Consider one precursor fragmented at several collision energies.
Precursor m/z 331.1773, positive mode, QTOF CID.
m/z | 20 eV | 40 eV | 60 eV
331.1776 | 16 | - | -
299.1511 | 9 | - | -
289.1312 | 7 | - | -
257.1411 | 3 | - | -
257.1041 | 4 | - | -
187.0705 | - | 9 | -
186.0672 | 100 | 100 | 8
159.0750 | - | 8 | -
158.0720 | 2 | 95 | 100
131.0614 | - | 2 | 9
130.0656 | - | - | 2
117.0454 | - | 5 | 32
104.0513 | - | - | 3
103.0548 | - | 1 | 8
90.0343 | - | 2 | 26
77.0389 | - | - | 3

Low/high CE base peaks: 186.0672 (C10H8N3O+) / 158.0720 (C9H8N3+).
Determine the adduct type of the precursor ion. [M+H]+. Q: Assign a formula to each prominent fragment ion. 186.0672 C10H8N3O+; 158.0720 C9H8N3+; 90.0343 C6H4N+. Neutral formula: C17H22N4O3. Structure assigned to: methyl 3-{1-[3-(5-methyl-1H-1,2,4-triazol-3-yl)phenyl]-N-(propan-2-yl)formamido}propanoate. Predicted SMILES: COC(=O)CCN(C(=O)c1cccc(-c2n[nH]c(C)n2)c1)C(C)C.
